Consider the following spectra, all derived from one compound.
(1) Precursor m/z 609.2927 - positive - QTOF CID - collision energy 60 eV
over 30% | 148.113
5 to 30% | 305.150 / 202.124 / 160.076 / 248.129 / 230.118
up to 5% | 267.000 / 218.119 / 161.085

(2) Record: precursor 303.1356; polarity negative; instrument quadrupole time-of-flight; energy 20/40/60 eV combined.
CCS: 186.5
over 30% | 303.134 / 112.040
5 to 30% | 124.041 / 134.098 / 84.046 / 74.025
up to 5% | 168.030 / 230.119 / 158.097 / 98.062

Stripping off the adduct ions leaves 304.1427 from 609.2927 as [2M+H]+; 304.1429 from 303.1356 as [M-H]-.
Formula	C16H20N2O4
Fragments	from the [2M+H]+ precursor, 305.150 C16H21N2O4+; 248.129 C14H18NO3+; 202.124 C13H16NO+; 160.076 C10H10NO+; 148.113 C10H14N+
Smiles	Cc1cc(C)c(N2CC(C(=O)NCC(=O)O)CC2=O)c(C)c1
